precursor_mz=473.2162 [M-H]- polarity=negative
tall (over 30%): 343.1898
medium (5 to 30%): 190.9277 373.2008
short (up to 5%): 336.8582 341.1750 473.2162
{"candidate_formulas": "C14H34N8O8S (+3.0 ppm), C31H27FN4 (+3.2 ppm), C24H35N4O2PS (+3.5 ppm), C26H34O8 (-4.0 ppm); 103 CHNOPSFCl formulas within 5 ppm", "formula": "C26H34O8", "fragments": "373.2008 C22H29O5-, 343.1898 C21H27O4-", "groups": "carboxylic acid; ester; ketone; alcohol; steroid-type tetracycle", "smiles": "CC1CC2C(C(O)CC3(C)C2CCC3(O)C(=O)COC(=O)CCC(=O)O)C2(C)C=CC(=O)C=C12", "name": "Methylprednisolone hemisuccinate", "instrument": "Orbitrap ID-X", "collision_energy": "NCE 15%"}
